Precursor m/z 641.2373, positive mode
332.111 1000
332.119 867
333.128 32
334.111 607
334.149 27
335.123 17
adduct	[2M+Na]+
neutral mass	309.1244
formula	C15H20ClN3O2
instrument	Bruker timsTOF Pro 2
collision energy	40 eV
ccs	252.8
